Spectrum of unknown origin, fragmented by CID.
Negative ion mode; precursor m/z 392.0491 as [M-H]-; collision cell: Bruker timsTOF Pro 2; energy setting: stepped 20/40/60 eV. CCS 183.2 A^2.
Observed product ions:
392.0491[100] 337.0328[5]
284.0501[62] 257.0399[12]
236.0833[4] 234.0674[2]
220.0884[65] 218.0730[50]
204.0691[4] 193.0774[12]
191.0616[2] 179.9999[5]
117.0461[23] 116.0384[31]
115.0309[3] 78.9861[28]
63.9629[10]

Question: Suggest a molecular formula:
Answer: C15H15N5O4S2
Question: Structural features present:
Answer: aniline nitrogen; sulfonamide; benzene ring
Question: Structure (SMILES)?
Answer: CS(=O)(=O)Cc1ccccc1NS(=O)(=O)c1cccc(-n2cnnn2)c1
